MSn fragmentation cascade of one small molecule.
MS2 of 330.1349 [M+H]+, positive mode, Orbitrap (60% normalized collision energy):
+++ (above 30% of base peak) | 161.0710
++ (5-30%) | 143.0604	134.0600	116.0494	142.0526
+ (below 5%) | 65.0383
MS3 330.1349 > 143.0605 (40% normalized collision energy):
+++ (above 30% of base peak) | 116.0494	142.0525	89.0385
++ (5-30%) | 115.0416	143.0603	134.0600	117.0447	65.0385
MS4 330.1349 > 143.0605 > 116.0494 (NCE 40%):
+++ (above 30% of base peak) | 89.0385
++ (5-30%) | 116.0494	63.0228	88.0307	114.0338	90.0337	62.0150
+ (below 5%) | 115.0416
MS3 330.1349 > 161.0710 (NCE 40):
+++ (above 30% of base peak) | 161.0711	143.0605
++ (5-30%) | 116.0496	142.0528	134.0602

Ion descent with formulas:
C19H16N5O+ -(C10H9N3O)-> C9H7N2+ -(CHN)-> C8H6N+
1. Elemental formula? C19H15N5O
2. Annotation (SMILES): O=C(c1cc(-n2cccc2)ccn1)N1CCn2c1nc1ccccc12
